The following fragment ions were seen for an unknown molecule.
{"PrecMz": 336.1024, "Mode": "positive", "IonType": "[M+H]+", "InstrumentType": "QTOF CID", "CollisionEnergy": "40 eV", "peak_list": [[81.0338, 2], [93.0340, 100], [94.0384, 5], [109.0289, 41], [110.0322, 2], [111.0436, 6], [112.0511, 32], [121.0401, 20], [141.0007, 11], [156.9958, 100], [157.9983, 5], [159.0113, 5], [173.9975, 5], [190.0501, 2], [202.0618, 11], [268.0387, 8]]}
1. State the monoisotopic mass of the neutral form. 335.0940
2. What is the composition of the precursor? C15H18N3O4S+
3. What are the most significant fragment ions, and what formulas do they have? 268.0387 C10H10N3O4S+; 156.9958 C6H5O3S+; 141.0007 C6H5O2S+; 112.0511 C4H6N3O+; 93.0340 C6H5O+
4. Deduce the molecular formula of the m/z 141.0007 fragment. C6H5O2S+
5. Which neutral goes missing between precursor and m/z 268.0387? C5H8
6. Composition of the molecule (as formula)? C15H17N3O4S
7. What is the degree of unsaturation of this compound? 9
8. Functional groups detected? phenol, aniline nitrogen, sulfonamide, benzene ring
9. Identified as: 4-(cyclopentyloxy)-N-(6-hydroxypyridazin-3-yl)benzene-1-sulfonamide
10. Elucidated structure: O=S(=O)(Nc1ccc(O)nn1)c1ccc(OC2CCCC2)cc1
